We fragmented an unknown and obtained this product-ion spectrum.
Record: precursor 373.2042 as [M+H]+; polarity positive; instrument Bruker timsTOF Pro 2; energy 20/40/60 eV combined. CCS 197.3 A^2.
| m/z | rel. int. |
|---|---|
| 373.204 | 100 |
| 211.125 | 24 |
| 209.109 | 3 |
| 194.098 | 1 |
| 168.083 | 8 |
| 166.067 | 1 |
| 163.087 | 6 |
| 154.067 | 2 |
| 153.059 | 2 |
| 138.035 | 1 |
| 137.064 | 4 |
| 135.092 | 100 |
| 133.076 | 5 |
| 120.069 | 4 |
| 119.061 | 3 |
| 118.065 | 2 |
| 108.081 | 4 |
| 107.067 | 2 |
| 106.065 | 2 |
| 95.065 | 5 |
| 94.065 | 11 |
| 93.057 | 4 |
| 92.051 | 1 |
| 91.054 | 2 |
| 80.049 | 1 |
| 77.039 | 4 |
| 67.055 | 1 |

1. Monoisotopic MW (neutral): 372.1962
2. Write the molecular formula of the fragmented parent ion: C20H26FN4O2+
3. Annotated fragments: 211.125 C11H16FN2O+, 168.083 C9H11FNO+, 163.087 C9H11N2O+, 133.076 C8H9N2+, 94.065 C6H8N+
4. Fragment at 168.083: C9H11FNO+
5. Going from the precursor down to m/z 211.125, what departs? C9H10N2O
6. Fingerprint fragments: 77.039 = phenyl
7. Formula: C20H25FN4O2
8. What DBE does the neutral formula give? 10
9. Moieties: amide, methoxy, aniline nitrogen, benzene ring, piperazine, pyrazole, aryl fluoride
10. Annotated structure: COc1cc(N2CCN(C(=O)C3CCc4cnn(C)c4C3)CC2)ccc1F
